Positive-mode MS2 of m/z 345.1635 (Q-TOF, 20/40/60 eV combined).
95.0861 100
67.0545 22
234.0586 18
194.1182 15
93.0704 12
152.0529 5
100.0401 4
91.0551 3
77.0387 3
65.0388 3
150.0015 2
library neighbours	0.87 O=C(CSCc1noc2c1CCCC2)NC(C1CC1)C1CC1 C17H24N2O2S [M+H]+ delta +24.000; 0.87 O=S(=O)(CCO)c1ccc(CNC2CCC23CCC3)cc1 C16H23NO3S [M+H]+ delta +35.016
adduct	[M+H]+
neutral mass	344.1558
formula	C19H24N2O2S
fragments	234.0586 C12H12NO2S+; 194.1182 C11H16NO2+; 152.0529 C8H10NS+; 100.0401 C4H6NO2+; 95.0861 C7H11+; 93.0704 C7H9+; 91.0551 C7H7+; 67.0545 C5H7+
diagnostic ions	77.0387 = phenyl
groups	amide; thioether; benzene ring
smiles	O=C(CCC(=O)N1CCSc2ccccc21)NC(C1CC1)C1CC1
